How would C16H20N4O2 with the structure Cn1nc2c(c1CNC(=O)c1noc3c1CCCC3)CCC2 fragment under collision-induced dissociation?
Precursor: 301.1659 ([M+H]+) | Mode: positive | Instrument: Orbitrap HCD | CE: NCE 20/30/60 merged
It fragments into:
94.0649, 6; 95.0602, 3; 123.0913, 73; 135.0913, 100; 136.0992, 4; 150.0661, 4; 178.0974, 16; 301.1659, 85
